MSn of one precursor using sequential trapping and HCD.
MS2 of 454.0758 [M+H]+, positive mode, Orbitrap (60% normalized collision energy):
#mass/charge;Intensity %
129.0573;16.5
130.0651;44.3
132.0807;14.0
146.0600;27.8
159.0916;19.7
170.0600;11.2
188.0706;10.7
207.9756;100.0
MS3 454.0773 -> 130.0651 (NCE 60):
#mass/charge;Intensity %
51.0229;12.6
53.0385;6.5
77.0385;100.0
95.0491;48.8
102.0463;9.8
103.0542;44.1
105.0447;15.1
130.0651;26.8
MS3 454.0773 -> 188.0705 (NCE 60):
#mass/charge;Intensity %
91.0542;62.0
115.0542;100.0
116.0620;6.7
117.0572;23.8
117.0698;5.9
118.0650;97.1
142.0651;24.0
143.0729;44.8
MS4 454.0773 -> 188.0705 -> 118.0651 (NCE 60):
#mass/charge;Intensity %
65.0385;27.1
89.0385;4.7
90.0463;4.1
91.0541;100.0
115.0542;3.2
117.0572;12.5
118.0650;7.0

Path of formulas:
C22H21BrN3O3+ -(C13H13BrN2O3)-> C9H8N+
C22H21BrN3O3+ -(C11H11BrN2O)-> C11H10NO2+ -(C3H2O2)-> C8H8N+
{"formula": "C22H20BrN3O3", "smiles": "O=C(CCn1ccc2c(Br)cccc21)NC(Cc1c[nH]c2ccccc12)C(=O)O"}
